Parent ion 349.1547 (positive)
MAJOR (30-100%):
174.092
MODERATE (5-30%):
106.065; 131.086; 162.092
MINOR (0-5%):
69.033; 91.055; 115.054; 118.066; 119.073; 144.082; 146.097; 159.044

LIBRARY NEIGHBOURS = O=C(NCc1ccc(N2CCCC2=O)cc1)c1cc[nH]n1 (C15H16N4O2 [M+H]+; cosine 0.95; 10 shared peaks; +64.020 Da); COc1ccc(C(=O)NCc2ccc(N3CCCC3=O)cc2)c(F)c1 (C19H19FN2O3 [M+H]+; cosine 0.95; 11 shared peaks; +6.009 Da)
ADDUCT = [M+H]+
NEUTRAL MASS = 348.1474
FORMULA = C21H20N2O3
SMILES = C1Oc2ccccc2C=C1C(=O)NCc1ccc(N2CCCC2=O)cc1
INSTRUMENT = Bruker timsTOF Pro 2
COLLISION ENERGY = stepped 20/40/60 eV
CCS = 190.1
